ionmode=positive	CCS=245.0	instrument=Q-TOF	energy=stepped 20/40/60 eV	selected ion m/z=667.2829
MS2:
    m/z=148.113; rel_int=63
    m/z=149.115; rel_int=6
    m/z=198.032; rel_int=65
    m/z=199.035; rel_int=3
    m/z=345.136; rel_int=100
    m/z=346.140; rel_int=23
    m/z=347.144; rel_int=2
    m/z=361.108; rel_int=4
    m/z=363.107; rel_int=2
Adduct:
[2M+Na]+
Theoretical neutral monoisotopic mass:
322.1463
Proposed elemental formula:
C15H22N4O2S
Deduced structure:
Cc1nc(S(=O)(=O)NC(C)c2ccccc2N(C)C)cn1C
